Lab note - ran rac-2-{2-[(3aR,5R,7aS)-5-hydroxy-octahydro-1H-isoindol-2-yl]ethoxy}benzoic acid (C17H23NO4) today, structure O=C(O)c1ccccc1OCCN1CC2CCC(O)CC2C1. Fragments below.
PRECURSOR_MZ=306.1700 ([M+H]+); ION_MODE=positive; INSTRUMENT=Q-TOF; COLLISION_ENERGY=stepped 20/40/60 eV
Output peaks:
67.054[2]  77.039[5]  79.055[11]  81.070[4]  91.055[7]  93.071[3]  95.086[9]  105.071[3]  107.086[3]  108.082[3]  121.029[3]  150.129[13]  168.139[38]  288.159[9]  306.171[100]
